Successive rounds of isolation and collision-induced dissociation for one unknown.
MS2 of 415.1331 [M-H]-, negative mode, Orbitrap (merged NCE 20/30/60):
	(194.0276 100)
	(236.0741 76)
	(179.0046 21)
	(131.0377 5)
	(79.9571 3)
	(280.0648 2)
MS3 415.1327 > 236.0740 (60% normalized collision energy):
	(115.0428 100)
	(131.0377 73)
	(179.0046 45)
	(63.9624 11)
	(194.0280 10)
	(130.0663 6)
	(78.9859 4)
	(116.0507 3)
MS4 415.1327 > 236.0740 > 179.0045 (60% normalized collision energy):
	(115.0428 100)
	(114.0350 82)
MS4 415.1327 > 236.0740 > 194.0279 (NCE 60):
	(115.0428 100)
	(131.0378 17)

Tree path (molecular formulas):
C21H23N2O5S- -(C9H9NO3)-> C12H14NO2S- -(C4H9)-> C8H5NO2S-
C21H23N2O5S- -(C9H9NO3)-> C12H14NO2S- -(C3H6)-> C9H8NO2S-
Q: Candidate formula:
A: C21H24N2O5S
Q: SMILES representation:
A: CCCn1cc(S(=O)(=O)CC(=O)Nc2ccc(OC)cc2OC)c2ccccc21
